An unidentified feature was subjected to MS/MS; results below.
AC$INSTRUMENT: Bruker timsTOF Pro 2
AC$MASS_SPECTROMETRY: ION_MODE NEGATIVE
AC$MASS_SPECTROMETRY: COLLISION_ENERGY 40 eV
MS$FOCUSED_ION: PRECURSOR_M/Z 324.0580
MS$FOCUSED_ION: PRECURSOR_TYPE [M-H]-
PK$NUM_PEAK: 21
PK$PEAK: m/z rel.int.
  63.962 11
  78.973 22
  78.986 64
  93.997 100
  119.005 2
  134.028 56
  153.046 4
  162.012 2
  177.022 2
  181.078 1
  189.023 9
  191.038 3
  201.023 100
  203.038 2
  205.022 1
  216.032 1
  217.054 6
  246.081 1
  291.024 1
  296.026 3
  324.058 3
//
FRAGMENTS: 217.054 C12H10ClN2-, 201.023 C11H6ClN2-, 189.023 C10H6ClN2-, 134.028 C4H8NO2S-, 93.997 CH4NO2S-, 78.986 CH3O2S-, 78.973 HNO2S-, 63.962 O2S-
FORMULA: C14H16ClN3O2S
RDBE: 8
SMILES: CS(=O)(=O)NC1CCN(c2ccnc3ccc(Cl)cc23)C1
